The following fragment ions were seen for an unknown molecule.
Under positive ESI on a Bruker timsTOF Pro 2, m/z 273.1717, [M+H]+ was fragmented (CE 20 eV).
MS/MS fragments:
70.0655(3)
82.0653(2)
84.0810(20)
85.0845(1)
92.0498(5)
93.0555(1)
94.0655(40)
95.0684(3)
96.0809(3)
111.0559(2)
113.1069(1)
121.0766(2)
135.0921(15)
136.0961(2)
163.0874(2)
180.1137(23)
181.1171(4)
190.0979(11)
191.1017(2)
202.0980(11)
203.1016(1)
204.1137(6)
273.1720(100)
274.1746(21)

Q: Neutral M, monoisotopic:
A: 272.1637
Q: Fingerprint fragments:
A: 70.0655 = pyrrolinium (proline/pyrrolidine immonium)
Q: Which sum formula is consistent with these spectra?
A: C15H20N4O
Q: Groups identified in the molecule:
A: secondary amine, tertiary amine, pyridine, pyrrolidine
Q: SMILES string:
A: c1cncc(CN(Cc2ccon2)CC2CCNC2)c1
